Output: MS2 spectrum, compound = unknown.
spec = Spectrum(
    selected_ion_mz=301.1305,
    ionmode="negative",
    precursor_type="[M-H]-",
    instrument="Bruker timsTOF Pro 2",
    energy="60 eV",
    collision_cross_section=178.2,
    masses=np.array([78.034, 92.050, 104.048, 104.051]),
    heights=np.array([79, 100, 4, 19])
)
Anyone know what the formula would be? C15H18N4O3
Translate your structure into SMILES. n1(C(C)C)cc(C(=O)NC(Cc2ccncc2)C(=O)O)cn1
